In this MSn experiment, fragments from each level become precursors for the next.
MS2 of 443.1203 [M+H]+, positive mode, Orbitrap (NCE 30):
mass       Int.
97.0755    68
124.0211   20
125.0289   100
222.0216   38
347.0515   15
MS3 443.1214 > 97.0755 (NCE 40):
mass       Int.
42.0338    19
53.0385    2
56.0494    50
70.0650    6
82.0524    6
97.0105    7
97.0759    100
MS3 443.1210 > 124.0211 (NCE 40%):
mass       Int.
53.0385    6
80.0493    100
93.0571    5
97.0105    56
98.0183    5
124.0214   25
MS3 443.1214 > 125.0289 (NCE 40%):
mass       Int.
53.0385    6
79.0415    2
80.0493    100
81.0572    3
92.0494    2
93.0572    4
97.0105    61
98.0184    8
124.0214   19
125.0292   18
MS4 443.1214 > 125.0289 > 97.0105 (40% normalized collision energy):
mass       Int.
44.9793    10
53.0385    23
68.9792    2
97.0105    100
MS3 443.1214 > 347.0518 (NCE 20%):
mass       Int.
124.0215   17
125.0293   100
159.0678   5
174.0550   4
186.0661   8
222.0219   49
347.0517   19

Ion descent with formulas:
C21H23N4O3S2+ -(C16H14N2O3S2)-> C5H9N2+
C21H23N4O3S2+ -(C15H17N3O3S)-> C6H6NS+
C21H23N4O3S2+ -(C15H16N3O3S)-> C6H7NS+ -(CH2N)-> C5H5S+
C21H23N4O3S2+ -(C5H8N2)-> C16H15N2O3S2+
Empirical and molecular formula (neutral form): C21H22N4O3S2
Predicted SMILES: Cc1cc(C)n(C(CNS(=O)(=O)c2ccc(-c3coc(C)n3)cc2)c2cccs2)n1
